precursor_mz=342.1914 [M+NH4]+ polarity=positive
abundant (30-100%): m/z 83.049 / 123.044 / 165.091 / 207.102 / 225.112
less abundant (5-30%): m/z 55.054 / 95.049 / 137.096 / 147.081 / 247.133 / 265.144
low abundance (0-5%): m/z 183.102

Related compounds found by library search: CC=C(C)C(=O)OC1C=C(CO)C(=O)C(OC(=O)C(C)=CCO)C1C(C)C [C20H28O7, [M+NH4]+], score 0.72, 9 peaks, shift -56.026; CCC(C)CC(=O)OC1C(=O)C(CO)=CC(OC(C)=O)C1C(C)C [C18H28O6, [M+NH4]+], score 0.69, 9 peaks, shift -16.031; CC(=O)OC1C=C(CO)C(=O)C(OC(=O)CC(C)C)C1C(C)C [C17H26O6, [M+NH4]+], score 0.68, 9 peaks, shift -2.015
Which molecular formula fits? C17H24O6
Molecular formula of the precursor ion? C17H28NO6+
Assign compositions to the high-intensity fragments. 207.102 C12H15O3+, 165.091 C10H13O2+, 83.049 C5H7O+
Assign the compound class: Prenol lipids / Monoterpenoids
Natural-product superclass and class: Terpenoids > Sesquiterpenoids
Compound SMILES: CC=C(C)C(=O)OC1C=C(CO)C(=O)C(OC(C)=O)C1C(C)C
source_family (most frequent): Asteraceae
Instrument: Orbitrap ID-X
Which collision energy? 20% (normalized)
